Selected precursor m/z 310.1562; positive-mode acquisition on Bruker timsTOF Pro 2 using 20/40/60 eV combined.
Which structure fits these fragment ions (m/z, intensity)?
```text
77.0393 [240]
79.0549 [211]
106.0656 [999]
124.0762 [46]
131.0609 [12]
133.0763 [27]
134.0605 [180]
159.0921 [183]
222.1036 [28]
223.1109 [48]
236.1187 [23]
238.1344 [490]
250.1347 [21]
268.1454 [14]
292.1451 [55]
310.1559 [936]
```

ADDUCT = [M+H]+
FORMULA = C18H19N3O2
SMILES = O=C(c1cc(C)c(C)cn1)N1CCC(=O)N(C)c2ccccc21
